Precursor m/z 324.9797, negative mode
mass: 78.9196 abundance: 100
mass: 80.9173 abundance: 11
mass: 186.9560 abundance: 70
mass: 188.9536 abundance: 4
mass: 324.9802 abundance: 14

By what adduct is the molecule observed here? [M-H]-
MolecularFormula: C13H9BrF2N2O
Write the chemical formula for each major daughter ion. 186.9560 C7H5BrF-; 78.9196 Br-
Deduced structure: c1(NC(=O)Cc2cc(F)ccc2Br)ccncc1F
Which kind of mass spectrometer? Bruker timsTOF Pro 2
Collision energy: 20/40/60 eV combined
CCS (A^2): 161.0
